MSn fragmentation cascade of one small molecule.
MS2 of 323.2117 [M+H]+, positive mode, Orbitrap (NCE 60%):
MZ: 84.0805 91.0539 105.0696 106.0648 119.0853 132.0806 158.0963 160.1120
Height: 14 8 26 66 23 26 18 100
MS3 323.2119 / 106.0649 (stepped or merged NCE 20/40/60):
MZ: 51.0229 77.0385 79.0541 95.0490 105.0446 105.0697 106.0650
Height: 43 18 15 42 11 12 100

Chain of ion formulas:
C21H27N2O+, minus C14H19NO gives C7H8N+
Assigned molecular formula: C21H26N2O. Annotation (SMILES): Cc1ccccc1CCC(=O)NCC1CCCN1c1ccccc1.
